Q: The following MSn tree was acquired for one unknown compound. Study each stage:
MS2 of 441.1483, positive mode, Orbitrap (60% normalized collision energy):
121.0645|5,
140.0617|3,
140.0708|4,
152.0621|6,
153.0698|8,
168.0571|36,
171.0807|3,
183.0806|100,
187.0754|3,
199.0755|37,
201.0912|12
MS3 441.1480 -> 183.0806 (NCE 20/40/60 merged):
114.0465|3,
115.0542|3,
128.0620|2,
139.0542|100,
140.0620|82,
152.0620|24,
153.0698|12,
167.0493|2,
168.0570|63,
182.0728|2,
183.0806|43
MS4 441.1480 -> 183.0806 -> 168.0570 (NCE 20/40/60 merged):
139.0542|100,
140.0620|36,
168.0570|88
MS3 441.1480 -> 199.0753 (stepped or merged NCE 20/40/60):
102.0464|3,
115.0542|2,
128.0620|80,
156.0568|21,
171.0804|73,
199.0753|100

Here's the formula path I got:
C23H25N2O5S+ -(C10H14N2O4S)-> C13H11O+ -(CH3)-> C12H8O+
{"adduct": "[M+H]+", "formula": "C23H24N2O5S", "smiles": "COc1ccc(-c2ccc(S(=O)(=O)N3CC(Oc4cc(C)n(C)c(=O)c4)C3)cc2)cc1"}
